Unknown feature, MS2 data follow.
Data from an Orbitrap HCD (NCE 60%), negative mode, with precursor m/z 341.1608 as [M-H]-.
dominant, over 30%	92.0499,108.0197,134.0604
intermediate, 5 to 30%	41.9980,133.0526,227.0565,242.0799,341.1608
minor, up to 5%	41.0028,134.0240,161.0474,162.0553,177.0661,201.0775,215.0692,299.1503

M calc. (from [M-H]-): 341.1608 + 1.0073 = 342.1681 Da
The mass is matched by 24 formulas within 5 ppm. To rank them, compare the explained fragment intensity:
C18H22N4O3 -3.3 ppm, 100%
C12H23N8O2P -0.2 ppm, 96%
C11H19FN10O2 +1.3 ppm, 96%
C13H23ClN8O -0.8 ppm, 95%
Going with C18H22N4O3 here - most fragments fit it, -3.3 ppm off, RDBE 10.
Fragment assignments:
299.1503 C16H19N4O2-, loss of ketene (C2H2O)
227.0565 C11H7N4O2-, loss of C7H14O
201.0775 C10H9N4O-, loss of C8H12O2
134.0604 C8H8NO-, loss of C10H13N3O2
108.0197 C4H2N3O-, loss of C14H19NO2
92.0499 C6H6N-, loss of C12H15N3O3
41.9980 CNO-, loss of C17H21N3O2; cyanate
Here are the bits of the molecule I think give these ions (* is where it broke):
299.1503 *Nc1ccc(C(=O)Nc2cnn(CC3CCOCC3)c2)cc1
227.0565 *C(=O)Nc1ccc(C(=O)Nc2cnn(*)c2)cc1
201.0775 *Nc1ccc(C(=O)Nc2cnn(*)c2)cc1
134.0604 *c1ccc(NC(C)=O)cc1
Taken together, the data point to CC(=O)Nc1ccc(C(=O)Nc2cnn(CC3CCOCC3)c2)cc1 (C18H22N4O3).
